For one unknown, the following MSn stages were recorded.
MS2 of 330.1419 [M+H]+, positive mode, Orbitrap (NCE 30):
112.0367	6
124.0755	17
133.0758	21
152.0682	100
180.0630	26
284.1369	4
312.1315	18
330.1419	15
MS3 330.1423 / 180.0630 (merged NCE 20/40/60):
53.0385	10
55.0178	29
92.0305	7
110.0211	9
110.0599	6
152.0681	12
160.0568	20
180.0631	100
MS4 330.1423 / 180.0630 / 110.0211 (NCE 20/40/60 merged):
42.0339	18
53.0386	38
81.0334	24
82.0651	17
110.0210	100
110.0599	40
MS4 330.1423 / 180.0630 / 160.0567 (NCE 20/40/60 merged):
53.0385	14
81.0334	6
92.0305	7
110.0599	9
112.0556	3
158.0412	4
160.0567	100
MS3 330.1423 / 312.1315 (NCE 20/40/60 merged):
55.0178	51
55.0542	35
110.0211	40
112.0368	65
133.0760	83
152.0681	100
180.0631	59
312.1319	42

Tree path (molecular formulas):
C15H19F3N3O2+, minus C8H10N2O gives C7H9F3NO+, minus C4H6O gives C3H3F3N+
C15H19F3N3O2+, minus C8H10N2O gives C7H9F3NO+, minus FH gives C7H8F2NO+
C15H19F3N3O2+, minus H2O gives C15H17F3N3O+
From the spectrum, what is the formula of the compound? C15H18F3N3O2. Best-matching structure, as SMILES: CCc1ccnc(C(=O)NC2CCCN(CC(F)(F)F)C2=O)c1.
